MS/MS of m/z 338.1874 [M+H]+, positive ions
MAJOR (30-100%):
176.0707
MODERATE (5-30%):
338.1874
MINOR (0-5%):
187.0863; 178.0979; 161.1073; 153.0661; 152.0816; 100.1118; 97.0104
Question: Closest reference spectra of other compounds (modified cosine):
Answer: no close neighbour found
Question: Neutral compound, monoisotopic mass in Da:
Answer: 337.1790
Question: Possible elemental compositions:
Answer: C17H24FN3O3 (-0.1 ppm), C14H29Cl2N5 (+0.4 ppm), C13H23N9S (+1.2 ppm), C12H25ClFN7O (+2.4 ppm), C20H23N3O2 (+3.3 ppm); 14 CHNOPSFCl formulas within 5 ppm
Question: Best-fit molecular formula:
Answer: C20H23N3O2
Question: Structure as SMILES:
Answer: CC(=O)Nc1cc(C(=O)N2CCN(c3ccccc3)CC2)ccc1C
Question: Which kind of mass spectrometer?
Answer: Orbitrap ID-X
Question: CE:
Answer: 20% (normalized)
